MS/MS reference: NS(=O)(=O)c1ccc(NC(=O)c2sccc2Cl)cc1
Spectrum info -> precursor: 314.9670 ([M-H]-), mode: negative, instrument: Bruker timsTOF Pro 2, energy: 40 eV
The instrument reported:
BIG PEAKS [above 30% of base peak]: 197.0028 [C7H5N2O3S-]	116.9572 [C4H2ClS-]	133.0408 | MID-SIZE PEAKS [5-30%]: 105.0457
Collision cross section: 167.8
